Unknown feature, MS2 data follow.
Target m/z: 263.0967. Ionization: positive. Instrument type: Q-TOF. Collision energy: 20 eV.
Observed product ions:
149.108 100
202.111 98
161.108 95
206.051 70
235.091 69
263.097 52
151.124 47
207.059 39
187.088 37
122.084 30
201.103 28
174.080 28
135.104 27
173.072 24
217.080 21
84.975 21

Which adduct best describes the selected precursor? [M+H]+
Write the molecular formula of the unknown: C12H14N4OS
What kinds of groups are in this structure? amide; aniline nitrogen; benzene ring
Molecular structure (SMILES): CCNc1cc(C)ccc1NC(=O)c1csnn1
